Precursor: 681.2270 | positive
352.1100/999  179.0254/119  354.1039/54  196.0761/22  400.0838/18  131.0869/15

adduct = [2M+Na]+
formula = C17H19N3O2S
fragments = 179.0254 C6H8N2NaOS+
smiles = O=C(Nc1nc2c(s1)COCC2)NC(c1ccccc1)C1CC1
instrument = Bruker timsTOF Pro 2
collision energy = 20/40/60 eV combined
ccs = 267.9
